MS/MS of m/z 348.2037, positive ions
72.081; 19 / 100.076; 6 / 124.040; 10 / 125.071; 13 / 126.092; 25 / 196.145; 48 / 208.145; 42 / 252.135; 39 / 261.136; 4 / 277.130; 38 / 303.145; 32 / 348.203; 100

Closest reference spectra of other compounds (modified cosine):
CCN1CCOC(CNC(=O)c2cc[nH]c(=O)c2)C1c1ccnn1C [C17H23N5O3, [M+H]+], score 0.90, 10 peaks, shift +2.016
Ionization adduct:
[M+H]+
Candidate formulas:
C12H28F3N5OS (-0.7 ppm), C17H25N5O3 (+2.0 ppm), C12H26ClN9O (+4.4 ppm), C15H22FN9 (-5.2 ppm), C12H25F4N5O2 (+5.7 ppm); 24 CHNOPSFCl formulas within 10 ppm
Elemental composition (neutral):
C17H25N5O3
Substructure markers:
100.076 = methylene-morpholinium
Structure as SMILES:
CCN1CCOC(CNC(=O)c2c(C)noc2C)C1c1ccnn1C
What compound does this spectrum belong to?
N-{[(2S,3S)-4-ethyl-3-(1-methyl-1H-pyrazol-5-yl)morpholin-2-yl]methyl}-3,5-dimethyl-1,2-oxazole-4-carboxamide
Instrument:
Bruker timsTOF Pro 2
Which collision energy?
20 eV
Collision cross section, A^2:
180.3
